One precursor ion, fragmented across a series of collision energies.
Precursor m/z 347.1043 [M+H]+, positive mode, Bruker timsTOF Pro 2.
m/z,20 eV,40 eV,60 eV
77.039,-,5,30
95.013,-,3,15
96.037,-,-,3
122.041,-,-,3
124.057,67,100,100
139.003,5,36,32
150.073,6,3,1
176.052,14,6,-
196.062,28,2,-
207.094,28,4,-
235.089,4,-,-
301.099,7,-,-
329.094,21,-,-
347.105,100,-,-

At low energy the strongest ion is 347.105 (C17H16FN2O5+), but at high energy 124.057 (C7H7FN+) outgrows it.
1. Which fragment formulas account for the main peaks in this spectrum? 329.094 C17H14FN2O4+, 207.094 C11H12FN2O+, 176.052 C10H7FNO+, 124.057 C7H7FN+, 95.013 C5H3O2+
2. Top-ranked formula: C17H15FN2O5
3. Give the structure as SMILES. CN(C(=O)c1ccc(C(=O)O)o1)C1CCN(c2ccccc2F)C1=O
